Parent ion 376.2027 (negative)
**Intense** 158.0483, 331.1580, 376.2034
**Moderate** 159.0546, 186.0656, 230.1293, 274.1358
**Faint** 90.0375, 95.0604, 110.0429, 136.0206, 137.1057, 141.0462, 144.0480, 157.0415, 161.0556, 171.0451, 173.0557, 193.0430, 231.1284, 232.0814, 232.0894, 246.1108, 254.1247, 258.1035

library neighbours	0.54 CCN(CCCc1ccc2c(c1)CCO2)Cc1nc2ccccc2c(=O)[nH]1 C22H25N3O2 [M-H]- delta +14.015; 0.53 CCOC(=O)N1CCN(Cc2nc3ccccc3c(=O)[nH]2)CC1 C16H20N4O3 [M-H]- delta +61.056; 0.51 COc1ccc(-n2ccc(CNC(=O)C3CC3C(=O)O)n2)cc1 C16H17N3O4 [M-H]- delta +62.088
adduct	[M-H]-
formula	C23H27N3O2
fragments	230.1293 C13H16N3O-, 186.0656 C10H8N3O-, 158.0483 C9H6N2O-
smiles	CCC(C)N(CCc1ccc2c(c1)CCO2)Cc1nc2ccccc2c(=O)[nH]1
instrument	Bruker timsTOF Pro 2
collision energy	20/40/60 eV combined
ccs	192.7
